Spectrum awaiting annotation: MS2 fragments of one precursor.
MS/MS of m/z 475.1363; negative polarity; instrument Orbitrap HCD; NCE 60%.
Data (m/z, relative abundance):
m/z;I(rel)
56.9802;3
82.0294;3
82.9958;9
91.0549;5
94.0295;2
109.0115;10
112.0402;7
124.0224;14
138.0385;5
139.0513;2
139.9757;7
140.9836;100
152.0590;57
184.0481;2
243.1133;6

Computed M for [M-H]-: 475.1363 + 1.0073 = 476.1436
Note: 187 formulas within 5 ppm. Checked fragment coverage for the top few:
C13H26F2N8O5S2 0.0 ppm, 100%
C17H26F5N4O2PS +0.3 ppm, 100%
C23H28N2O5S2 -0.8 ppm, 100%
Rather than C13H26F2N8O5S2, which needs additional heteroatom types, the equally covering C23H28N2O5S2 is selected (-0.8 ppm, RDBE 11).
Explaining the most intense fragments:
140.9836 C6H5S2-, loss of C17H22N2O5
139.9757 C6H4S2-, loss of C17H23N2O5
124.0224 C6H6NS-, loss of C17H21NO5S
109.0115 C6H5S-, loss of C17H22N2O5S
82.9958 C4H3S-, loss of C19H24N2O5S
Proposed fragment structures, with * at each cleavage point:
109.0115 *CC(*)c1cccs1
82.9958 *c1cccs1
These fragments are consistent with Temocapril, C23H28N2O5S2 (c1ccc(CCC(NC2CSC(c3cccs3)CN(CC(=O)O)C2=O)C(=O)OCC)cc1).
